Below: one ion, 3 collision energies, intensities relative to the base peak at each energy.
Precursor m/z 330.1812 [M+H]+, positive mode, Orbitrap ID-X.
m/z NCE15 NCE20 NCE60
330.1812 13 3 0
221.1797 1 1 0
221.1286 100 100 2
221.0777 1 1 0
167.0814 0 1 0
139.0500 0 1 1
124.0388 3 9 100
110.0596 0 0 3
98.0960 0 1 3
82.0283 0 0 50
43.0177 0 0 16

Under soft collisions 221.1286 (C12H17N2O2+) leads; under hard collisions 124.0388 (C6H6NO2+) leads.
1. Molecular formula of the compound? C18H23N3O3
2. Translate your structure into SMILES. Cc1cc(OCC2CCCN(C(=O)c3c(C)noc3C)C2)ccn1
